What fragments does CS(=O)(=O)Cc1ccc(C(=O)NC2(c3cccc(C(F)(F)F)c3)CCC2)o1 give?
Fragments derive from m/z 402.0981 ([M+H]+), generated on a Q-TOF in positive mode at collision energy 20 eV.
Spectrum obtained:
Weak, 0-5% at m/z 171.042; 179.066; 322.108; 402.100.
Medium, 5-30% at m/z 187.007.
Strong, 30-100% at m/z 124.040; 199.074; 204.033.
